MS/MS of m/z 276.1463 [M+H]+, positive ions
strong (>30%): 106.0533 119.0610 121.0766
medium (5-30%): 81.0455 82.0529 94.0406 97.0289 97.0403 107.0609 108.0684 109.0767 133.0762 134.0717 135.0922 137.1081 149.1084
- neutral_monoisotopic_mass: 275.1382
- From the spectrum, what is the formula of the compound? C13H17N5O2
- The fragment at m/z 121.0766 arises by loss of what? C6H9N3O2
- Functional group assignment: amide; imidazole; pyrazole
- What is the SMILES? CCn1ccnc1C1OCCC1C(=O)Nc1cn[nH]c1
- Which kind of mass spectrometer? Bruker timsTOF Pro 2
- Collision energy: 60 eV
- Collision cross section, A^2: 165.5
